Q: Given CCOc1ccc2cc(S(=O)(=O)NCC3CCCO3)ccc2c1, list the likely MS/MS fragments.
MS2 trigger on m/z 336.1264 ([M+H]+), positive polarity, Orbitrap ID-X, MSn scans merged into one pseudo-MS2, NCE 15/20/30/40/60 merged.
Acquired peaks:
56.049, 13;
84.081, 100;
115.054, 44;
159.044, 19;
161.060, 26;
171.055, 35;
171.080, 28;
187.075, 14;
189.091, 18;
199.087, 17;
235.042, 41;
336.125, 26
